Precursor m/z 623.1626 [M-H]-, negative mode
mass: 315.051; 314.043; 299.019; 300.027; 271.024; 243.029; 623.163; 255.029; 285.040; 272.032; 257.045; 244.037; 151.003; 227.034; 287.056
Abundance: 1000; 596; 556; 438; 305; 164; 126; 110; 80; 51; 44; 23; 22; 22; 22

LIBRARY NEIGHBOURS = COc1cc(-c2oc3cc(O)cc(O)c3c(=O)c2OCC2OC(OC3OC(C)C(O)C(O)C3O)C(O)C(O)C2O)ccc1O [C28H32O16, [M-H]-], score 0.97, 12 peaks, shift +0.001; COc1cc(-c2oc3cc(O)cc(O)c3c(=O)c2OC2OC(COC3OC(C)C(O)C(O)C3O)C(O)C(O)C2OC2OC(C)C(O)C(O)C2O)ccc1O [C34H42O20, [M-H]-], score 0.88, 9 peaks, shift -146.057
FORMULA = C28H32O16
PRECURSOR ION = C28H31O16-
DIAGNOSTIC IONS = 151.003 = flavonoid A-ring RDA ion (1,3A-)
CLASS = Flavonoids / Flavonoid glycosides
NP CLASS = Shikimates and Phenylpropanoids; Flavonoids
SMILES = COc1cc(-c2oc3cc(O)cc(O)c3c(=O)c2OC2OC(COC3OC(C)C(O)C(O)C3O)C(O)C(O)C2O)ccc1O
INSTRUMENT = Orbitrap ID-X
COLLISION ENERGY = stepped or merged NCE 20/45/60
